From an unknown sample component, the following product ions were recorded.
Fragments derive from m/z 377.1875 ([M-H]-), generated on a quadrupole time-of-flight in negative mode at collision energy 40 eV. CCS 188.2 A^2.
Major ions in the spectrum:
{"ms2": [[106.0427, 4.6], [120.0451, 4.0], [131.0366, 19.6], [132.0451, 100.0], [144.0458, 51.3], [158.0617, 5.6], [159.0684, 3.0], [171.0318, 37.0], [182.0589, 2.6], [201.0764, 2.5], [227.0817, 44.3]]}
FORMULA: C23H26N2O3
SMILES: CCOc1cccc2[nH]cc(CC(=O)N(Cc3ccccc3OC)C3CC3)c12
